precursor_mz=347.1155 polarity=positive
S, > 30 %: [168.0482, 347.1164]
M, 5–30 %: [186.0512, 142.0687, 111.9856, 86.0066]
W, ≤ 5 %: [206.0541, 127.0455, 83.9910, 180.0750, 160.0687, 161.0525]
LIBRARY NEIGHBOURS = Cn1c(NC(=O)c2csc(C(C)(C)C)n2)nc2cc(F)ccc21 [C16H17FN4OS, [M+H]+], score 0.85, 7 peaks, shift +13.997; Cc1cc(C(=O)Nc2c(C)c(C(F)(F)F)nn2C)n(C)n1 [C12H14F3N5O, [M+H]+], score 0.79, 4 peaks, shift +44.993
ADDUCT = [M+H]+
CANDIDATE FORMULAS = C14H17F3N4OS (+2.0 ppm), C12H14N10OS (+2.7 ppm), C19H22O2S2 (+6.1 ppm); 89 CHNOPSFCl formulas within 10 ppm
FORMULA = C14H17F3N4OS
RDBE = 7
SMILES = Cc1c(C(F)(F)F)nn(C)c1NC(=O)c1csc(C(C)(C)C)n1
INSTRUMENT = Bruker timsTOF Pro 2
COLLISION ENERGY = 20/40/60 eV combined
CCS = 181.2
